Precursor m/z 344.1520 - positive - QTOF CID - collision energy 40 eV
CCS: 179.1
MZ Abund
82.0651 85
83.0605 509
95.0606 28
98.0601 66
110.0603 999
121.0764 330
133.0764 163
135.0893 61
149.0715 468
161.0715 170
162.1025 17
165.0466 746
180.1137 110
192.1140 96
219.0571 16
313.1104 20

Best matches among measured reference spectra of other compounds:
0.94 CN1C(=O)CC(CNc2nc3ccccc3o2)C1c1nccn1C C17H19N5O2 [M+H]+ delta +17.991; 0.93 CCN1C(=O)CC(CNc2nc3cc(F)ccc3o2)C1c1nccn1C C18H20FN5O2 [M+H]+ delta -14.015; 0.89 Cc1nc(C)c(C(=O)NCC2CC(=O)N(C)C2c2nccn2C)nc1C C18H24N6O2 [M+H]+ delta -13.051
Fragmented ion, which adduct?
[M+H]+
Formula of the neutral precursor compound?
C17H18FN5O2
Functional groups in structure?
lactam; benzene ring; imidazole; aryl fluoride
Can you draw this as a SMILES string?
C1(=O)CC(CNc2nc3cc(F)ccc3o2)C(c2nccn2C)N1C
